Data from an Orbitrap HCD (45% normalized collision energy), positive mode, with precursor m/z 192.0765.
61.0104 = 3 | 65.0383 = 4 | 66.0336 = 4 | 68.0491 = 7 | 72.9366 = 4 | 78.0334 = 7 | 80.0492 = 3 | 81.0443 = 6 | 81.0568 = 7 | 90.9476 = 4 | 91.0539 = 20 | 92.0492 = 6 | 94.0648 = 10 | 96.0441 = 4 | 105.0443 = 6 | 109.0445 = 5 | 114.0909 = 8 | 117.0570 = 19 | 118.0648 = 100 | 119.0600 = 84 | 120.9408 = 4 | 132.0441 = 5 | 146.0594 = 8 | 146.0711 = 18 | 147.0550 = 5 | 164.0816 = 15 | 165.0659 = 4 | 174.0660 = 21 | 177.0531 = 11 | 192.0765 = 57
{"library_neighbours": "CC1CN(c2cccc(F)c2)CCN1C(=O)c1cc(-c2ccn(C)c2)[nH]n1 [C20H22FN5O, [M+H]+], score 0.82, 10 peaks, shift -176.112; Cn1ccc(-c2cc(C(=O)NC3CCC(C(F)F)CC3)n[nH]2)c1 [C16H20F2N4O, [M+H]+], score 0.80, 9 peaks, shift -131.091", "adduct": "[M+H]+", "candidate_formulas": "C9H9N3O2 (-1.3 ppm)", "formula": "C9H9N3O2", "smiles": "Cn1ccc(-c2cc(C(=O)O)[nH]n2)c1"}
